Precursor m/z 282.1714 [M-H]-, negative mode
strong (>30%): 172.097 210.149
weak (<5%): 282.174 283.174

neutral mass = 283.1784
formula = C15H25NO4
groups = carboxylic acid, amide
smiles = O=C(O)CCN(C(=O)CC1CCCC1)C1CCOCC1
instrument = Bruker timsTOF Pro 2
collision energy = 20 eV
ccs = 183.6
